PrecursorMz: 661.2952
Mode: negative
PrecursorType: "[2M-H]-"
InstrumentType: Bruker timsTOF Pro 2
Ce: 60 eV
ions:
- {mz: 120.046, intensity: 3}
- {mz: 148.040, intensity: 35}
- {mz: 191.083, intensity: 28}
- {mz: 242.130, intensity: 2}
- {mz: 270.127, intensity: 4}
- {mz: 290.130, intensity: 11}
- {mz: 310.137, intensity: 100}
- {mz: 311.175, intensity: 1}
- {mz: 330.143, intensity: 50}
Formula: C15H20F3N3O2
Fragments: 330.143 C15H19F3N3O2-, 310.137 C15H18F2N3O2-, 148.040 C8H6NO2-
Rdbe: 6
Smiles: O=C(NCc1cccc(O)c1)N1CCCN(CC(F)(F)F)CC1
